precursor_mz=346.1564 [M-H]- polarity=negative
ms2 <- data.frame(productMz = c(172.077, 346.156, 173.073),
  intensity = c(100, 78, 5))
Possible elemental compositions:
C15H26ClF4NO (-0.7 ppm), C21H21N3O2 (+0.9 ppm), C13H25F4N3OS (-5.1 ppm), C15H23F2N3O4 (-5.7 ppm), C18H25N3O2S (-8.8 ppm); 51 CHNOPSFCl formulas within 10 ppm
Molecular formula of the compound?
C21H21N3O2
For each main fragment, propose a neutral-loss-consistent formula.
173.073 C10H9N2O-, 172.077 C11H10NO-
Inferred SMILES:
Cc1c(C(=O)NCC2CC2c2cccnc2)c2ccccc2n(C)c1=O
MS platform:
Bruker timsTOF Pro 2
Energy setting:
20 eV
Collision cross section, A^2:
189.6
